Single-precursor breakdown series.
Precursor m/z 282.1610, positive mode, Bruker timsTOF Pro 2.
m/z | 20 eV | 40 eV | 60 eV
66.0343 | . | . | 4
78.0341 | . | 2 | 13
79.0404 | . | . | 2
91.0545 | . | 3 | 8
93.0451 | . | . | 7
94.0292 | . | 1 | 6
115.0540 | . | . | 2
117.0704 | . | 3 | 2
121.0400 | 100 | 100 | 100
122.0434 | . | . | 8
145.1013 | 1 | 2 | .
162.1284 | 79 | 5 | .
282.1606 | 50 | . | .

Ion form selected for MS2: [M+H]+. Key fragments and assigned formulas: 162.1284 C11H16N+, 121.0400 C6H5N2O+, 78.0341 C5H4N+. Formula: C17H19N3O. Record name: 3-benzyl-N-(pyridin-3-yl)pyrrolidine-1-carboxamide. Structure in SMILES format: C1(Cc2ccccc2)CCN(C(=O)Nc2cccnc2)C1.
